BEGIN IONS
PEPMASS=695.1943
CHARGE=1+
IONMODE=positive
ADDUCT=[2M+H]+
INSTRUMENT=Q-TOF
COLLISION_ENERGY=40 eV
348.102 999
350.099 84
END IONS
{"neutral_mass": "347.0940", "formula": "C16H17N3O4S"}
